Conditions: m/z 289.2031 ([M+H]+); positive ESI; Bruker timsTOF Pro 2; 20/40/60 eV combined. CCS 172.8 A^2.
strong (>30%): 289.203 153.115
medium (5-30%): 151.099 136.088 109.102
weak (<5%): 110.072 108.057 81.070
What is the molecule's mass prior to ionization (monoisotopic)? 288.1950. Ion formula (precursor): C16H25N4O+. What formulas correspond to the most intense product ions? 153.115 C7H13N4+, 151.099 C7H11N4+, 136.088 C7H10N3+, 110.072 C5H8N3+, 109.102 C8H13+. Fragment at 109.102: C8H13+. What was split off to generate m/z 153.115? C9H12O. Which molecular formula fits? C16H24N4O. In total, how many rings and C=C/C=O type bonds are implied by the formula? 7. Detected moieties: amide; piperidine. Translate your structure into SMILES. O=C(C1CCC2CC2CC1)N1CCC(c2nnc[nH]2)CC1.
